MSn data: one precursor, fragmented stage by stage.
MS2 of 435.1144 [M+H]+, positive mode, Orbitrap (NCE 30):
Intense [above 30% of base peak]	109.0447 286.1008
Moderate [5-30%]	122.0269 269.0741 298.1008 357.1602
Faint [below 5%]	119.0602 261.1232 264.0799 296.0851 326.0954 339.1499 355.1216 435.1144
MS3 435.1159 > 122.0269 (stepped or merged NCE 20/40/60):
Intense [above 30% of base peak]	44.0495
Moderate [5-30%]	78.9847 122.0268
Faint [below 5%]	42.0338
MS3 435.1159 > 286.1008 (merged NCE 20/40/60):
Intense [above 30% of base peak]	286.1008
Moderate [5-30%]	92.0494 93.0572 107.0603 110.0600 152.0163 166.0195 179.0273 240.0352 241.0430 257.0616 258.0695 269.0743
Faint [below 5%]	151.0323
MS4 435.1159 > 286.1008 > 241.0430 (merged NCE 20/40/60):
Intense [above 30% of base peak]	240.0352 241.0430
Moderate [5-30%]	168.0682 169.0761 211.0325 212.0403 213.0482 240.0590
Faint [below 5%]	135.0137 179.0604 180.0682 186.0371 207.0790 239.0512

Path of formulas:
C19H23N4O4S2+ -(C16H15N3O2S)-> C3H8NO2S+
C19H23N4O4S2+ -(C4H7NO3S)-> C15H16N3OS+ -(C2H7N)-> C13H9N2OS+
formula: C19H22N4O4S2
smiles: CCOc1cccc2sc(N(Cc3ccccn3)C(=O)CN(C)S(C)(=O)=O)nc12
